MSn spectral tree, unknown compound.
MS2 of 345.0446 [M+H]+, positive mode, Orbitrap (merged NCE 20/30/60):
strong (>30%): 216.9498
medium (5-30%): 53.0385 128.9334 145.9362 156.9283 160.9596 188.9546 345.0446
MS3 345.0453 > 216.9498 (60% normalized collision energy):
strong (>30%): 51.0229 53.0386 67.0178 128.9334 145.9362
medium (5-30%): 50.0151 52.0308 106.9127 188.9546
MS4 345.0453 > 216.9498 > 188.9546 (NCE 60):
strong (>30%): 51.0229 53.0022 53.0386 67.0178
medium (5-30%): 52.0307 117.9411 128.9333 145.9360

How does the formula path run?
C13H18BrN2O4+ -(C6H12N2O)-> C7H6BrO3+ -(CO)-> C6H6BrO2+
Q: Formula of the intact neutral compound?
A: C13H17BrN2O4
Q: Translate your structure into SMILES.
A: COC(=O)c1cc(Br)oc1CN1CCN(C(C)=O)CC1
